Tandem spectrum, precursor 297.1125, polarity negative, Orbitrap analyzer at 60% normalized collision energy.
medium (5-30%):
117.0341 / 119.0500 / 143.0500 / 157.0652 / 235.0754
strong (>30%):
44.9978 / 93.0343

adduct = [M+HCOO]-
neutral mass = 252.1150
formula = C17H16O2
class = Lignans, neolignans and related compounds
name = (-)-nyasol
smiles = C=CC(C=Cc1ccc(O)cc1)c1ccc(O)cc1
main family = Asparagaceae
